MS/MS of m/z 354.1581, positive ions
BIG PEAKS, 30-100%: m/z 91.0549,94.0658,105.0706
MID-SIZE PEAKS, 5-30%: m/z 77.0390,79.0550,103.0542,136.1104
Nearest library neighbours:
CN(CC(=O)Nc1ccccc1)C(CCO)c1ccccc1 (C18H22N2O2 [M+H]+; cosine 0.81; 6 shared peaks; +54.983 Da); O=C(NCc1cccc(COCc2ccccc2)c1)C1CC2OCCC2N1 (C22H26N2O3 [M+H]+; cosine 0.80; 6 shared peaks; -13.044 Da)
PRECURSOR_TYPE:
[M+K]+
Possible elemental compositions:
C18H25N3O2 (+0.8 ppm), C11H25N9S (-1.3 ppm), C8H26FN9OS (-5.0 ppm), C16H24F3N3 (+8.6 ppm); 19 CHNOPSFCl formulas within 10 ppm
MolecularFormula:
C18H25N3O2
What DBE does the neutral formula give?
8
Substructures:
lactam; urea; benzene ring
Structure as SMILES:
C=C(C)CN(CC)C(=O)NCCN1CCc2ccccc2C1=O
Instrument:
Bruker timsTOF Pro 2
CE:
60 eV
Collision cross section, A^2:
188.2
